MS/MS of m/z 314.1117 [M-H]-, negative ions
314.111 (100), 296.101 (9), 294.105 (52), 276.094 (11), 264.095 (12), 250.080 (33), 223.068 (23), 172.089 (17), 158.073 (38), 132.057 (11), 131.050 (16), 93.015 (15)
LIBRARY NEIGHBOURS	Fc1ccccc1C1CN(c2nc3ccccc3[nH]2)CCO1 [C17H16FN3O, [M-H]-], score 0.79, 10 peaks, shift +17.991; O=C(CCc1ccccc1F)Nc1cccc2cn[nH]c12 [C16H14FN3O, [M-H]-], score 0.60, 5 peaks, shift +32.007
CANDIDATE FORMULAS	C17H15F2N3O (+2.1 ppm), C7H13F4N9O (+3.4 ppm), C11H25NO5S2 (+5.0 ppm); 42 CHNOPSFCl formulas within 10 ppm
FORMULA	C17H15F2N3O
PRECURSOR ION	C17H14F2N3O-
SMILES	Fc1ccc(C2CN(c3nc4ccccc4[nH]3)CCO2)c(F)c1
NAME	2-[2-(2,4-difluorophenyl)morpholin-4-yl]-1H-1,3-benzodiazole
INSTRUMENT	Bruker timsTOF Pro 2
COLLISION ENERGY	stepped 20/40/60 eV
CCS	174.3
